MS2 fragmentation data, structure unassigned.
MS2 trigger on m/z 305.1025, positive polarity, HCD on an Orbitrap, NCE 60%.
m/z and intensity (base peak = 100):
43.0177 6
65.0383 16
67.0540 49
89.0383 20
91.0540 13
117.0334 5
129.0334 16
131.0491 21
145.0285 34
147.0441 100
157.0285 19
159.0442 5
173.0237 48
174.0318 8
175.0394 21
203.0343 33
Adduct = [M+H]+
Neutral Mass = 304.0947
Formula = C16H16O6
Np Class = Shikimates and Phenylpropanoids / Coumarins / Furocoumarins
Name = Heraclenol
Smiles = c1cc2cc3ccc(=O)oc3c(OCC(O)C(C)(C)O)c2o1
Reported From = Skimmia laureola, Rhadinothamnus rudis and 9 more
